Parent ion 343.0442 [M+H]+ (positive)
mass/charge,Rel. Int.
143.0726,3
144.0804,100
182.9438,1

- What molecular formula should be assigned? C17H15BrN2O
- Write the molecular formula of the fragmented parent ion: C17H16BrN2O+
- Exercise: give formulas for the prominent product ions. 144.0804 C10H10N+; 143.0726 C10H9N+
- Predicted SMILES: Cc1cc2cc(CNC(=O)c3ccc(Br)cc3)ccc2[nH]1
- Instrument: Orbitrap ID-X
- Energy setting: 60% (normalized)
